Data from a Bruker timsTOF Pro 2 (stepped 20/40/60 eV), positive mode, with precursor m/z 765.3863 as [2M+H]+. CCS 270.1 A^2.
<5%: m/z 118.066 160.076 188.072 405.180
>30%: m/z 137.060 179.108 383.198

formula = C22H26N2O4
precursor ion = C44H53N4O8+
fragments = 383.198 C22H27N2O4+; 188.072 C11H10NO2+; 179.108 C11H15O2+; 160.076 C10H10NO+; 137.060 C8H9O2+
smiles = COc1cc(CNC(=O)C2Cc3ccccc3N2C(C)=O)ccc1OC(C)C
name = (2S)-1-acetyl-N-{[3-methoxy-4-(propan-2-yloxy)phenyl]methyl}-2,3-dihydro-1H-indole-2-carboxamide
